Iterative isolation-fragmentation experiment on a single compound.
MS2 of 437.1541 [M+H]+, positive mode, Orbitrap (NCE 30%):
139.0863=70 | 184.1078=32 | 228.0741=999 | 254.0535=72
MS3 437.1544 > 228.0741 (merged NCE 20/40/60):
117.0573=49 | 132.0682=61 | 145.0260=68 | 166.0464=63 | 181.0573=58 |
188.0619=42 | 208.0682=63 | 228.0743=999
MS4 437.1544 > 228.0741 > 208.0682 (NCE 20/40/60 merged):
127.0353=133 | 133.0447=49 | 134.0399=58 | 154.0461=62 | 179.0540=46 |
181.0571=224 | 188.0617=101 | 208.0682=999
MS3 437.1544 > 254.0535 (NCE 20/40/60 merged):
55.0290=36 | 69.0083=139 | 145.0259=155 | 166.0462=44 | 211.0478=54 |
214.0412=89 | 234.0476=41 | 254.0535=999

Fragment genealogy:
C19H20F3N6O3+ -(C9H11N3O3)-> C10H9F3N3+ -(FH)-> C10H8F2N3+
C19H20F3N6O3+ -(C8H13N3O2)-> C11H7F3N3O+
Determine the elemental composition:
C19H19F3N6O3
What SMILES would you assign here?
O=C(NCC1CCCC12NC(=O)NC2=O)Nc1ccn(-c2cccc(C(F)(F)F)c2)n1
